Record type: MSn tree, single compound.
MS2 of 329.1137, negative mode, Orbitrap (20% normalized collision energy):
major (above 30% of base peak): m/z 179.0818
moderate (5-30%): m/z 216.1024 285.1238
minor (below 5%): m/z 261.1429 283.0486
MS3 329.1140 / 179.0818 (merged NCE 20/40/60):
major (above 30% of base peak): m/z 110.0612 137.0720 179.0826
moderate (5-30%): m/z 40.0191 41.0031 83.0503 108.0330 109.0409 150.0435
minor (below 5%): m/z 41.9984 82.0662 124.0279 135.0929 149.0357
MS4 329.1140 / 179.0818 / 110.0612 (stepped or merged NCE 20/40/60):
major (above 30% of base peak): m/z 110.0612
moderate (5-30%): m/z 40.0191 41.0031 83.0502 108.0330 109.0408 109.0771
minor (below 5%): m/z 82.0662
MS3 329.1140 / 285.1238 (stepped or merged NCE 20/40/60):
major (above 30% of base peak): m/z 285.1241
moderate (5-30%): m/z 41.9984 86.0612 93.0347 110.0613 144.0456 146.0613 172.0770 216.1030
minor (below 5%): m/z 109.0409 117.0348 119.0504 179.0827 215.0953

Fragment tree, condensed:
C17H17N2O5-, minus C8H6O3 gives C9H11N2O2-, minus C3H3NO gives C6H8NO-
C17H17N2O5-, minus CO2 gives C16H17N2O3-
Give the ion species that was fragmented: [M-H]-. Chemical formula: C17H18N2O5. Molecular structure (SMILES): C1(C(=O)O)c2ccccc2OCCN1C(=O)c1coc(CCC)n1.
